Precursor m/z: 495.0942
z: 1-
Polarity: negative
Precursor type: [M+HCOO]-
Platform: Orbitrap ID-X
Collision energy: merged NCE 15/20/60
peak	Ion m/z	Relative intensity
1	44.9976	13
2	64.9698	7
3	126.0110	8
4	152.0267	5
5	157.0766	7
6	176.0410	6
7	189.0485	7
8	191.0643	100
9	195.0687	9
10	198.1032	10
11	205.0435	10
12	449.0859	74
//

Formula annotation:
C20H23ClN4O2S2
Best-matching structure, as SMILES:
Cc1cc(-c2c(C)sc(C)c2S(=O)(=O)N2CCN(c3cccc(Cl)c3)CC2)n[nH]1
What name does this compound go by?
1-(3-CHLOROPHENYL)-4-{[2,5-DIMETHYL-4-(3-METHYL-1H-PYRAZOL-5-YL)THIOPHEN-3-YL]SULFONYL}PIPERAZINE
